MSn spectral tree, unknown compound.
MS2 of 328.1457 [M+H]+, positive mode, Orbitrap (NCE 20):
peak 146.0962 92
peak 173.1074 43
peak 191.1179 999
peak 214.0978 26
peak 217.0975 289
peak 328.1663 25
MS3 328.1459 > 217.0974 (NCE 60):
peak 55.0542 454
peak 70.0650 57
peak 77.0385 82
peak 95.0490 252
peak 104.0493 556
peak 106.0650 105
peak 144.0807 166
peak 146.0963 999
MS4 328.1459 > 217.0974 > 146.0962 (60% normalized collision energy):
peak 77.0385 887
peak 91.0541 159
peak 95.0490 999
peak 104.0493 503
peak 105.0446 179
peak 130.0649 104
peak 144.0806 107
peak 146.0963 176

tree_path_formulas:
C18H19FN3O2+ -(C6H6FN)-> C12H13N2O2+ -(C2HNO2)-> C10H12N+
{"formula": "C18H18FN3O2", "smiles": "c1(F)cccc(NC(=O)NC2CCCN(c3ccccc3)C2=O)c1"}
